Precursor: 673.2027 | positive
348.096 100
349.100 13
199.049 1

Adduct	[2M+Na]+
Formula	C17H15N3O4
Fragments	348.096 C17H15N3NaO4+
Smiles	COc1ccc(-c2nonc2NC(=O)c2cccc(OC)c2)cc1
Instrument	Bruker timsTOF Pro 2
Collision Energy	20 eV
Ccs	275.4
